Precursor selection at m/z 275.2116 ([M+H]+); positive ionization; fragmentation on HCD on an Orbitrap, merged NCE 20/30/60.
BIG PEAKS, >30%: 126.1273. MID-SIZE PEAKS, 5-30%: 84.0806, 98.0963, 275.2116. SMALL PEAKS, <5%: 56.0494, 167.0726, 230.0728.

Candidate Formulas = C17H26N2O (-0.7 ppm), C14H27FN2O2 (-4.9 ppm), C10H23FN8 (+4.9 ppm)
Formula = C17H26N2O
Class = Organic acids and derivatives > Carboxylic acids and derivatives > Amino acids, peptides, and analogues
Smiles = CCCN1CCCCC1C(=O)Nc1c(C)cccc1C
Name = Ropivacaine
